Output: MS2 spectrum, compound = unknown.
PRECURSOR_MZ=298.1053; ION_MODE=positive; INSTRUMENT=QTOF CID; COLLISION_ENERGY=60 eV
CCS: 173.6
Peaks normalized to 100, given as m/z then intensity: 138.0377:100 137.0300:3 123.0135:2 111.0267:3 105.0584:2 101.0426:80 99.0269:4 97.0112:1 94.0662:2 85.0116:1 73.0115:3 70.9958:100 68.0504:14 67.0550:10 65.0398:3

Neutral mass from [M+H]+: 298.1053 - 1.0073 = 297.0980 Da.
10 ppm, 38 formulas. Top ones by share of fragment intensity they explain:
C8H14F3N7S -1.1 ppm, 100%
C18H16FNS -2.4 ppm, 100%
C13H19N3OS2 +3.6 ppm, 100%
Tied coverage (C13H19N3OS2 / C8H14F3N7S). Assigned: C13H19N3OS2 | +3.6 ppm | RDBE 6
Product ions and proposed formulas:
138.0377 C7H8NS+, loss of C6H12N2OS
137.0300 C7H7NS+, loss of C6H13N2OS
101.0426 C5H9S+, loss of C8H11N3OS
99.0269 C5H7S+, loss of C8H13N3OS
73.0115 C3H5S+, loss of C10H15N3OS
70.9958 C3H3S+, loss of C10H17N3OS
68.0504 C4H6N+, loss of C9H14N2OS2
67.0550 C5H7+, loss of C8H13N3OS2
Fragment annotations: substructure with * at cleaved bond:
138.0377 *Cc1csc(C2CC2)n1
137.0300 *Cc1csc(C2CC2)n1
101.0426 *C1CCCSC1
99.0269 *C1CCCSC1
These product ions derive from O=C(NCc1csc(C2CC2)n1)NC1CCCSC1, molecular formula C13H19N3OS2.
Note: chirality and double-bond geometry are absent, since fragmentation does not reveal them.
